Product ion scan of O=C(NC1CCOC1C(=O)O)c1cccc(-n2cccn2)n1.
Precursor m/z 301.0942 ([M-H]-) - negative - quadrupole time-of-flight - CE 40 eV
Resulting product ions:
Short | 119.0619 [C7H7N2-], 145.0638, 146.0582, 158.0709, 173.0715 [C10H9N2O-], 174.0667 [C9H8N3O-], 175.0482, 201.0693, 202.0484, 202.0640
Medium | 91.0287 [C5H3N2-], 93.0451 [C5H5N2-], 117.0456 [C7H5N2-]
Tall | 144.0564 [C8H6N3-], 187.0625 [C9H7N4O-]
